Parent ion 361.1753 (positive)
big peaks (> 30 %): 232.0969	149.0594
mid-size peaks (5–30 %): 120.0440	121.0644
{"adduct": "[M+H]+", "candidate_formulas": "C19H24N2O5 (-1.4 ppm), C13H30Cl2N4O3 (-4.1 ppm), C16H25FN2O6 (-4.6 ppm), C13H29ClN2O7 (+4.7 ppm); 32 CHNOPSFCl formulas within 5 ppm", "formula": "C19H24N2O5", "fragments": "232.0969 C13H14NO3+; 120.0440 C7H6NO+", "groups": "carboxylic acid; amide; benzene ring; piperidine", "smiles": "O=C(O)C1CCN(C(=O)c2ccc(NC(=O)C3CCCOC3)cc2)CC1", "name": "1-[4-(oxane-3-amido)benzoyl]piperidine-4-carboxylic acid", "instrument": "Orbitrap ID-X", "collision_energy": "NCE 30%"}
